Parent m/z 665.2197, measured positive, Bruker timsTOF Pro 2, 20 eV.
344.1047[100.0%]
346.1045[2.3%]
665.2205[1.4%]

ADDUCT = [2M+Na]+
FORMULA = C15H19N3O3S
